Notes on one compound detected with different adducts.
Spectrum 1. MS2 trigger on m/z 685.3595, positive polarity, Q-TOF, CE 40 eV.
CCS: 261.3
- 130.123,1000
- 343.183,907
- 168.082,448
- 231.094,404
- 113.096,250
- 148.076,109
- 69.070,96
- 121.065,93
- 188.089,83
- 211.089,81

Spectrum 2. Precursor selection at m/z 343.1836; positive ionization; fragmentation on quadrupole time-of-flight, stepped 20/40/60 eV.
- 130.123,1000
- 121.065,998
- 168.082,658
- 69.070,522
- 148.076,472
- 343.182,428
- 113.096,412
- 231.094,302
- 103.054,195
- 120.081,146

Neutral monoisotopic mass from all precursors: 342.1761 from 685.3595 as [2M+H]+, 342.1763 from 343.1836 as [M+H]+.
What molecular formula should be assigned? C17H24F2N2O3. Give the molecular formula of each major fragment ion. from the [M+H]+ precursor, 168.082 C9H11FNO+; 148.076 C9H10NO+; 130.123 C7H16NO+; 121.065 C8H9O+; 69.070 C5H9+. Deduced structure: CC1CC(NC(=O)NCCc2ccccc2OC(F)F)CC(C)O1. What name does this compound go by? 1-{2-[2-(difluoromethoxy)phenyl]ethyl}-3-(2,6-dimethyloxan-4-yl)urea.
